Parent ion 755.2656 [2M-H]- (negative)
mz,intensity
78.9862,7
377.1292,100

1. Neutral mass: 378.1362
2. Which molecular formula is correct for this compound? C17H22N4O4S
3. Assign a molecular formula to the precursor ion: C34H43N8O8S2-
4. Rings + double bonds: 9
5. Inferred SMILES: Cn1ncc2c1CCN(S(C)(=O)=O)C2C(=O)NCCc1cccc(O)c1
6. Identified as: N-[2-(3-hydroxyphenyl)ethyl]-5-methanesulfonyl-1-methyl-1H,4H,5H,6H,7H-pyrazolo[4,3-c]pyridine-4-carboxamide
7. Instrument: Bruker timsTOF Pro 2
8. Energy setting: 20 eV
9. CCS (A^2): 261.3
